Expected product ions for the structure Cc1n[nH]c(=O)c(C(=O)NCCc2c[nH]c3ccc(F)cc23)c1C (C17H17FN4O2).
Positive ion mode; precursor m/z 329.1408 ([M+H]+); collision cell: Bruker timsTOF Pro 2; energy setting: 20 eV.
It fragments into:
big peaks [above 30% of base peak]	162.072 [C10H9FN+]
mid-size peaks [5-30%]	168.078 [C7H10N3O2+], 311.131 [C17H16FN4O+], 329.144 [C17H18FN4O2+]
small peaks [below 5%]	151.051 [C7H7N2O2+]
